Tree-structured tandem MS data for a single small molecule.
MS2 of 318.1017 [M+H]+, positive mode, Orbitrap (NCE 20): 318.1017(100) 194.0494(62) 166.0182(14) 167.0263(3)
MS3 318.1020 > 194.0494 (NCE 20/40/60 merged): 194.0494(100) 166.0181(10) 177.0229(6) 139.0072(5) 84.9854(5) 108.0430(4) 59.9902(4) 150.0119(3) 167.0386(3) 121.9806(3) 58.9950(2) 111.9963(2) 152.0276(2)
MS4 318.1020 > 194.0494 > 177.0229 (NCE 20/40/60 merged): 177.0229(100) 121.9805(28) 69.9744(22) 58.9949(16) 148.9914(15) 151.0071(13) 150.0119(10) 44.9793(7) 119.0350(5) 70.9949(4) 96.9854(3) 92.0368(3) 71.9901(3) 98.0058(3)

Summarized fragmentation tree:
C14H16N5O2S+ -(C7H8O2)-> C7H8N5S+ -(H3N)-> C7H5N4S+
Formula	C14H15N5O2S
Class	Organoheterocyclic compounds / Imidazopyrimidines
Smiles	COc1ccccc1OCCSc1nc2ncnc(N)c2[nH]1
